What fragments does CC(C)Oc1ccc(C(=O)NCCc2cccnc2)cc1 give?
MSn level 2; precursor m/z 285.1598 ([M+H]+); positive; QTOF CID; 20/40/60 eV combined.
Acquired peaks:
285.160 [43%] 243.113 [2%] 121.029 [5%] 106.065 [100%] 79.054 [3%] 78.034 [8%] 77.038 [6%]
Ion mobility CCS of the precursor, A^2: 176.7
